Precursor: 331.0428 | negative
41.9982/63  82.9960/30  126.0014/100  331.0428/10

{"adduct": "[M-H]-", "candidate_formulas": "C12H16N2O5S2 (0.0 ppm), C15H13ClN4OS (+0.7 ppm), C10H10F2N6O3S (-0.7 ppm), C18H6F2N4O (-2.7 ppm); 49 CHNOPSFCl formulas within 5 ppm", "formula": "C15H13ClN4OS", "fragments": "126.0014 C5H4NOS-, 82.9960 C4H3S-, 41.9982 CNO-", "diagnostic_ions": "41.9982 = cyanate", "groups": "amide; benzene ring; thiophene; aryl chloride", "smiles": "O=C(NCc1cn(Cc2ccccc2Cl)nn1)c1cccs1", "instrument": "Orbitrap ID-X", "collision_energy": "stepped or merged NCE 20/30/60"}
